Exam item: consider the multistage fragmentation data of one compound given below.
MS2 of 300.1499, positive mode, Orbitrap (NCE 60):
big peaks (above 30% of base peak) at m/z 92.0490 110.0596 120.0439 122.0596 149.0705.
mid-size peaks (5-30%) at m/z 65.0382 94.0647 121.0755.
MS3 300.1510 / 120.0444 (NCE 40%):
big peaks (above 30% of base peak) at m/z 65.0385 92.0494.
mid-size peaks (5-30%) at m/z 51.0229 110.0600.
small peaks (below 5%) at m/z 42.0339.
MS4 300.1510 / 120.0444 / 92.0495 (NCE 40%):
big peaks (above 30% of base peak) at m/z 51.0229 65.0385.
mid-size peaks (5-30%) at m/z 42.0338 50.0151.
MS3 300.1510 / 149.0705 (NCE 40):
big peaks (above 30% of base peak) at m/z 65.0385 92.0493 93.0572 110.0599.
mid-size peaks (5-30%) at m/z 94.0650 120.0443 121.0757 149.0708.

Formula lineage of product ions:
C17H19FN3O+, minus C10H13FN2 gives C7H6NO+, minus CO gives C6H6N+
C17H19FN3O+, minus C9H10FN gives C8H9N2O+
1. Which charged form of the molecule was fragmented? [M+H]+
2. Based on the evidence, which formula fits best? C17H18FN3O
3. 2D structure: Cc1ccc(C(=O)N2CCC(F)(c3cccnc3)CC2)cn1
4. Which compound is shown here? 5-[4-fluoro-4-(pyridin-3-yl)piperidine-1-carbonyl]-2-methylpyridine
